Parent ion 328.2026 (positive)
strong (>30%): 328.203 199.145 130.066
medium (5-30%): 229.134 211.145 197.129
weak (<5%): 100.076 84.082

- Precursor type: [M+H]+
- Which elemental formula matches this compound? C19H25N3O2
- Which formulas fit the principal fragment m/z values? 229.134 C14H17N2O+; 211.145 C11H19N2O2+; 199.145 C10H19N2O2+; 197.129 C10H17N2O2+; 130.066 C9H8N+
- Propose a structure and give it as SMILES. COC1CC(C(=O)N2CCCC2)N(Cc2cccc3cc[nH]c23)C1
- MS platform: Bruker timsTOF Pro 2
- Energy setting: 20 eV
- CCS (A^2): 177.2
